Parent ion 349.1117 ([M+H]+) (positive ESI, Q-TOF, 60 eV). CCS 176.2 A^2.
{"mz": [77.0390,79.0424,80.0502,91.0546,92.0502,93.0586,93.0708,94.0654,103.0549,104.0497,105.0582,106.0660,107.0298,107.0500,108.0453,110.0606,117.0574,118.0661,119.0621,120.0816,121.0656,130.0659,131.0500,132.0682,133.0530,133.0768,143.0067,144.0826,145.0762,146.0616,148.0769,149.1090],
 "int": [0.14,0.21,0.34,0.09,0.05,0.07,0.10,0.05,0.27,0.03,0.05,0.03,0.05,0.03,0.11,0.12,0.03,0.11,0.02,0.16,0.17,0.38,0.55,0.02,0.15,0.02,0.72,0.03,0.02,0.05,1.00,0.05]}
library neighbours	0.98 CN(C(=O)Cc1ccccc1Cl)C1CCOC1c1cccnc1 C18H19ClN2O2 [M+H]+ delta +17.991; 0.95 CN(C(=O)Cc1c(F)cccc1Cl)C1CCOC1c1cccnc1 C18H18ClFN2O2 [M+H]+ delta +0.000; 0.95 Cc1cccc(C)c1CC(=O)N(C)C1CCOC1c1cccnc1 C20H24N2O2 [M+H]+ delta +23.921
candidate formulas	C18H18ClFN2O2 (+1.0 ppm), C11H26ClN2O4PS (+1.4 ppm), C9H22FN4O5PS (+3.4 ppm), C13H27Cl2O4P (+5.8 ppm), C11H21FO11 (-6.8 ppm); 95 CHNOPSFCl formulas within 10 ppm
formula	C18H18ClFN2O2
fragments	143.0067 C7H5ClF+, 110.0606 C6H8NO+, 107.0298 C7H4F+, 91.0546 C7H7+, 77.0390 C6H5+
smiles	C1COC(c2cccnc2)C1N(C)C(=O)Cc1ccc(F)cc1Cl
